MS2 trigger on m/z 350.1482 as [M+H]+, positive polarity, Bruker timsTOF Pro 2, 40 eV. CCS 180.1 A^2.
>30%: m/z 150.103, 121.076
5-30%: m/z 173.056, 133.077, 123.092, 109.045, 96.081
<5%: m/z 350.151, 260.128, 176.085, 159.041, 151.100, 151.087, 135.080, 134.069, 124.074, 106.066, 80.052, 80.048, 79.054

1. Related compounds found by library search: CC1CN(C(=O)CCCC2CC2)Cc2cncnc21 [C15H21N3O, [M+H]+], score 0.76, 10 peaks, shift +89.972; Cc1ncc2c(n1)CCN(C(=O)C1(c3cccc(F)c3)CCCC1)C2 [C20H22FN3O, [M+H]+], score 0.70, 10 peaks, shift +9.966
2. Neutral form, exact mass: 349.1402
3. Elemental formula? C18H18F3N3O
4. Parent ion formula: C18H19F3N3O+
5. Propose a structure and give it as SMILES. CC1CN(C(=O)CC(c2ccccc2)C(F)(F)F)Cc2cncnc21
